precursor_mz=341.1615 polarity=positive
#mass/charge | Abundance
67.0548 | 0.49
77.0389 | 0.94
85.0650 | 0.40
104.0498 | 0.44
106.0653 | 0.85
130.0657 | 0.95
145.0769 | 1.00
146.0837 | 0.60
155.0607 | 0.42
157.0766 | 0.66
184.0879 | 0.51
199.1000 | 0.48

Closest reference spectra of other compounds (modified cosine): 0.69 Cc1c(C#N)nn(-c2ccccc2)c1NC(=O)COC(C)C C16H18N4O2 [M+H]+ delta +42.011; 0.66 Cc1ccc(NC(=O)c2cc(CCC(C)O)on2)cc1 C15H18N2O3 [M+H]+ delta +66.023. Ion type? [M+H]+. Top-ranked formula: C18H20N4O3. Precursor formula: C18H21N4O3+. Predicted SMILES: Cc1c(C#N)nn(-c2ccccc2)c1NC(=O)COCC1CCCO1. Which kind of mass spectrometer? Bruker timsTOF Pro 2. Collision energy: 60 eV. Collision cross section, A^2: 258.4.
